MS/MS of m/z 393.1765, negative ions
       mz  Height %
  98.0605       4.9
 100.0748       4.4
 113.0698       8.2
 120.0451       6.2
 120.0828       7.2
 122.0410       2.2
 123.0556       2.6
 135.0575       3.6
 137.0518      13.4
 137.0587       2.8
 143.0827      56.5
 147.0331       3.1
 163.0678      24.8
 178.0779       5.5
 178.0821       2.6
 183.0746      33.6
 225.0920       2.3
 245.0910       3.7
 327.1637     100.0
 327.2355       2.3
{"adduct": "[M+HCOO]-", "candidate_formulas": "C16H28O8 (-0.3 ppm), C15H23F3N4O2 (+2.8 ppm), C15H29FN4S2 (-10.0 ppm); 44 CHNOPSFCl formulas within 10 ppm", "formula": "C15H23F3N4O2", "precursor_ion": "C16H24F3N4O4-", "fragments": "327.1637 C15H21F2N4O2-, 178.0779 C9H9FN3-, 163.0678 C9H8FN2-, 143.0827 C6H11N2O2-, 137.0518 C7H6FN2-, 120.0451 C7H6NO-, 98.0605 C5H8NO-", "rdbe": "5", "groups": "alcohol, urea, pyrrolidine, pyrazole, trifluoromethyl", "smiles": "Cc1nn(CC(F)(F)F)c(C)c1C(C)NC(=O)N1CCCC1CO", "instrument": "Bruker timsTOF Pro 2", "collision_energy": "40 eV", "ccs": "189.2"}
